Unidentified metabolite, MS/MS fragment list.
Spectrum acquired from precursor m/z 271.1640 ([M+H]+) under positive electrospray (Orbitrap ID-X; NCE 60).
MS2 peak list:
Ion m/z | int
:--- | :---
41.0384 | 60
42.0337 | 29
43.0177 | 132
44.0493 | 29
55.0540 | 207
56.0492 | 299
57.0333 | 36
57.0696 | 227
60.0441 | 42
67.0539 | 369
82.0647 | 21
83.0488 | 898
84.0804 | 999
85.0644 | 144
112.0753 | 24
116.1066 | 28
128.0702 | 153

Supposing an [M+H]+ ion, M works out to 271.1640 - 1.0073 = 270.1567 Da.
Against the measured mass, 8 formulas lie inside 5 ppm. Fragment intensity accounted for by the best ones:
C14H23FN2S +0.5 ppm, 61%
C7H23N6O3P -0.7 ppm, 60%
C11H21F3N2O2 +4.5 ppm, 60%
C13H22N2O4 -4.6 ppm, 100%
Fragment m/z 83.0488 (C5H7O+) is derivable from C13H22N2O4 only; C14H23FN2S lacks the atoms for it.
Most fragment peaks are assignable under C13H22N2O4, so it is kept (-4.6 ppm, RDBE 4).
Interpretation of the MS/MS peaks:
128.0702 C6H10NO2+, loss of C7H13NO2
85.0644 C5H9O+, loss of C8H14N2O3
84.0804 C5H10N+, loss of C8H13NO4; tetrahydropyridinium (piperidine type)
83.0488 C5H7O+, loss of C8H16N2O3
67.0539 C5H7+, loss of C8H16N2O4
57.0696 C4H9+, loss of C9H14N2O4; butyl cation
56.0492 C3H6N+, loss of C10H17NO4
55.0540 C4H7+, loss of C9H16N2O4
43.0177 C2H3O+, loss of C11H20N2O3
These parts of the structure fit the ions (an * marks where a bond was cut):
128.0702 *N1CCCC(C(=O)O)C1
85.0644 *C1CCOCC1
84.0804 *C1CCCN(*)C1
83.0488 *C1CCOCC1
The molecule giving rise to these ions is CN(C(=O)N1CCCC(C(=O)O)C1)C1CCOCC1 (C13H22N2O4).
